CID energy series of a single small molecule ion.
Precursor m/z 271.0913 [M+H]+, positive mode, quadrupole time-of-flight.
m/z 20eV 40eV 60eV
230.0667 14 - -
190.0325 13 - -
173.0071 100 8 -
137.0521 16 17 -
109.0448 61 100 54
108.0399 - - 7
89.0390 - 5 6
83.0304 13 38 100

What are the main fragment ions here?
230.0667 C10H13FNO2S+, 190.0325 C10H8NOS+, 173.0071 C7H6FO2S+, 109.0448 C7H6F+
Formula:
C12H15FN2O2S
Proposed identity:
N-(1-cyanobutan-2-yl)-2-fluoro-6-methylbenzene-1-sulfonamide
Structure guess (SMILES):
CCC(CC#N)NS(=O)(=O)c1c(C)cccc1F
